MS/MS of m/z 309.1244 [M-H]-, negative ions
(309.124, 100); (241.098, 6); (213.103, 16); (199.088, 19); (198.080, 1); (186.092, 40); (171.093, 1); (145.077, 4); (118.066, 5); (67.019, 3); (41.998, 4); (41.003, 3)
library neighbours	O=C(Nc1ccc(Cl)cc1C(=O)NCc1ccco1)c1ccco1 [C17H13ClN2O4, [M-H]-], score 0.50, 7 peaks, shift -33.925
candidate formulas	C18H18N2O3 (-0.2 ppm), C9H20FN6O3P (-0.6 ppm), C10H20ClFN6O2 (-1.1 ppm); 20 CHNOPSFCl formulas within 5 ppm
formula	C18H18N2O3
fragments	213.103 C13H13N2O-, 199.088 C12H11N2O-, 186.092 C12H12NO-
smiles	O=C(Nc1ccc2c(c1)CN(C(=O)c1ccco1)CC2)C1CC1
instrument	Orbitrap ID-X, MSn scans merged into one pseudo-MS2
collision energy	merged NCE 20/40/60
